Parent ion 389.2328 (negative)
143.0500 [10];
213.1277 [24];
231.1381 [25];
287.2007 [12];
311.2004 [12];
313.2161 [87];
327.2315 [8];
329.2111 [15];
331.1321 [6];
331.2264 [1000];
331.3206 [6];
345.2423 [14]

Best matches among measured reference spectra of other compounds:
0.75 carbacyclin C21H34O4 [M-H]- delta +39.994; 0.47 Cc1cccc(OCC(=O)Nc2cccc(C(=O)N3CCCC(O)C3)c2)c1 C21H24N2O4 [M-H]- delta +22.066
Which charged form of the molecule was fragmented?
[M-H]-
What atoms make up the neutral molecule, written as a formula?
C23H34O5
Major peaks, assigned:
331.2264 C21H31O3-, 313.2161 C21H29O2-
Note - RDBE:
7
Class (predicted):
Phenoxyacetic acid derivatives
Structure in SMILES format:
C1(O)CC2Cc3c(cccc3OCC(=O)O)CC2C1CCC(O)CCCCC
Give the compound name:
Treprostinil
Instrument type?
Orbitrap ID-X
Which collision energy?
45% (normalized)
